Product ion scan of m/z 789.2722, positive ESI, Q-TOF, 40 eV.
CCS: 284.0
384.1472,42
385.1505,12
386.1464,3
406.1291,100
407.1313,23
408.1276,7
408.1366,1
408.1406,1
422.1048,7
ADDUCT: [2M+Na]+
NEUTRAL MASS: 383.1403
FORMULA: C18H25NO6S
PRECURSOR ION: C36H50N2NaO12S2+
